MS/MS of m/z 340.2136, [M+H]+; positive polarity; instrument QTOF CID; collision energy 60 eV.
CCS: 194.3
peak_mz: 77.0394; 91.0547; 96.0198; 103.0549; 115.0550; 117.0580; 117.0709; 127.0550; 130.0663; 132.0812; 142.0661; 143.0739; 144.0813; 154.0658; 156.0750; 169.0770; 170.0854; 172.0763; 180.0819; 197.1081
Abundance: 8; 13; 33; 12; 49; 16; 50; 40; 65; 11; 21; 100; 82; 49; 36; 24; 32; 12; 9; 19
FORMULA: C19H25N5O
GROUPS: amide, tertiary amine, benzene ring, pyrrolidine
SMILES: c12c(CN3CCCC3)cccc1N(C(=O)c1cn(C(C)C)nn1)CC2
NAME: 1-[1-(propan-2-yl)-1H-1,2,3-triazole-4-carbonyl]-4-[(pyrrolidin-1-yl)methyl]-2,3-dihydro-1H-indole
